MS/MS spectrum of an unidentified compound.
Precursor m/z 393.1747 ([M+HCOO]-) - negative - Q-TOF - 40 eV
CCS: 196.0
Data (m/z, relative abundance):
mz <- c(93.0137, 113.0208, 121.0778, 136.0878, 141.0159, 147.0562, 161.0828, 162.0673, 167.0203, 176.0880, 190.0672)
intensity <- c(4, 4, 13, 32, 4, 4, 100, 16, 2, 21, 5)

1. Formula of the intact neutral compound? C18H22F2N4O
2. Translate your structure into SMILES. Cc1cc(CNC(=O)NC(c2ccc(F)cc2F)C(C)C)nc(C)n1
